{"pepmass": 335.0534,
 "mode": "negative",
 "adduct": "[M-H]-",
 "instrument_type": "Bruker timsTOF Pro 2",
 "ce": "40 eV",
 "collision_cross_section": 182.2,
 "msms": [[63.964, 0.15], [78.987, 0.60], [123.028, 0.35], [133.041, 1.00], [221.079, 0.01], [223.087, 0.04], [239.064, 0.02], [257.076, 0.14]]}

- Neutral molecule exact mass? 336.0602
- Which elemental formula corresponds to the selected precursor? C15H15N2O3S2-
- Base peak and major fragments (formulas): 257.076 C14H13N2OS-; 133.041 C7H5N2O-; 123.028 C7H7S-; 78.987 CH3O2S-; 63.964 O2S-
- formula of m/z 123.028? C7H7S-
- Fragment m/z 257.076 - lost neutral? CH2O2S
- Provide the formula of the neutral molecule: C15H16N2O3S2
- Total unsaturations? 9
- Detected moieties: amide; aniline nitrogen; sulfonamide; benzene ring; thiophene
- Write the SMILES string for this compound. CS(=O)(=O)Nc1ccccc1NC(=O)c1cc2c(s1)CCC2
